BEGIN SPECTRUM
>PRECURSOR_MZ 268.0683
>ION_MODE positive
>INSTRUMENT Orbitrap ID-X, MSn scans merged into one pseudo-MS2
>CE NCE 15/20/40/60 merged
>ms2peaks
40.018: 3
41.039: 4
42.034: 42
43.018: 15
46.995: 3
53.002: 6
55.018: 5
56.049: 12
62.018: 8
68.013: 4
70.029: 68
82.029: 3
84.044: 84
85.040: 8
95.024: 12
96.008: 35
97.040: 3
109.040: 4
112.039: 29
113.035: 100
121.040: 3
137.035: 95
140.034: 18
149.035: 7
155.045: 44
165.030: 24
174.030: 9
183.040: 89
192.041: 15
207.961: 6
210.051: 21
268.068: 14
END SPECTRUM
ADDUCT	[M+H]+
NEUTRAL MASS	267.0604
FORMULA	C9H9N5O5
FRAGMENTS	183.040 C7H7N2O4+, 155.045 C6H7N2O3+, 137.035 C6H5N2O2+, 113.035 C4H5N2O2+, 96.008 C4H2NO2+
GROUPS	alcohol, pyrimidine
SMILES	[N-]=[N+]=NC1(CO)OC2C(Oc3nc(=O)ccn32)C1O
